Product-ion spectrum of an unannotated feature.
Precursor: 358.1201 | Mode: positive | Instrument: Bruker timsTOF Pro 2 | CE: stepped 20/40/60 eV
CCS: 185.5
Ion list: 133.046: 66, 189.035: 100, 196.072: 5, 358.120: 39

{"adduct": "[M+H]+", "neutral_mass": "357.1125", "precursor_ion": "C18H17FN3O4+", "fragments": "196.072 C8H10N3O3+, 189.035 C11H6FO2+, 133.046 C9H6F+", "formula": "C18H16FN3O4", "rdbe": "12", "groups": "amide; imide; urea; benzene ring; piperidine; furan; aryl fluoride", "smiles": "O=C1NC(=O)C2(CCN(C(=O)c3ccc(-c4ccccc4F)o3)CC2)N1"}
